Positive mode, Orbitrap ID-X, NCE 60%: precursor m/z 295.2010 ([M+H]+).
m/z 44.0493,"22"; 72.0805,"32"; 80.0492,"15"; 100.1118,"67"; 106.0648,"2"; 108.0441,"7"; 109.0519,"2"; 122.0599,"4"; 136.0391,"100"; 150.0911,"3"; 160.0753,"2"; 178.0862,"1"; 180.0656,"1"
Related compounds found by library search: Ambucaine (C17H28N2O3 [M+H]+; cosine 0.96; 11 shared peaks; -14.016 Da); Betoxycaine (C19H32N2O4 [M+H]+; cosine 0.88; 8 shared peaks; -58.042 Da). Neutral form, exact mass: 294.1943. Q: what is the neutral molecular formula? C16H26N2O3. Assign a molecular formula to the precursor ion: C16H27N2O3+. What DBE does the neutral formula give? 5. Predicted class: Benzenoids > Benzene and substituted derivatives > Benzoic acids and derivatives. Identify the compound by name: Propoxycaine. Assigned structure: CCCOc1cc(N)ccc1C(=O)OCCN(CC)CC.
